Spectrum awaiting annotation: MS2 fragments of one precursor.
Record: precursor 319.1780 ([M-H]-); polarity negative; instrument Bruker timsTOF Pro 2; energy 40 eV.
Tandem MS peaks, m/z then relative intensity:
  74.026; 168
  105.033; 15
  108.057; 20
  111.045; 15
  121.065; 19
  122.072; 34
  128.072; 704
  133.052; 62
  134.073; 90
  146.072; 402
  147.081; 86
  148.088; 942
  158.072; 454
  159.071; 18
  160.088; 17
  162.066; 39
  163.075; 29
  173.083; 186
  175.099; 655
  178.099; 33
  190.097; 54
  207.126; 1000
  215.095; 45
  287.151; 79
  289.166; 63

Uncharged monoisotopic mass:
320.1848
Formula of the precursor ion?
C16H23N4O3-
Fragment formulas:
207.126 C10H15N4O-; 175.099 C9H11N4-; 158.072 C9H8N3-; 148.088 C8H10N3-; 128.072 C6H10NO2-
Annotate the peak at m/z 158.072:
C9H8N3-
The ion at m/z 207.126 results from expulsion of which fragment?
C6H8O2
Which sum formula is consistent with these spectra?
C16H24N4O3
rdbe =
7
Identify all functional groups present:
amide, methoxy, pyrrolidine
Structure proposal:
COC1CC(c2nc(C3CC3)n[nH]2)N(C(=O)COCC2CC2)C1
